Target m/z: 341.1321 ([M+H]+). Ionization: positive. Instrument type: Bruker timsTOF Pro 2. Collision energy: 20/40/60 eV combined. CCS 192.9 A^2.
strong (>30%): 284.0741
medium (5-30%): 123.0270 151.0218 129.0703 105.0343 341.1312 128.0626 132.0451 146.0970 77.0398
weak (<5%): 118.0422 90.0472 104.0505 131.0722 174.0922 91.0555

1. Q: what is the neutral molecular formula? C19H20N2O2S
2. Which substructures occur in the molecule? amide, benzene ring, thiophene
3. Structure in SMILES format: c1cc(C(=O)NC2CC2)ccc1CNC(=O)c1sccc1C1CC1
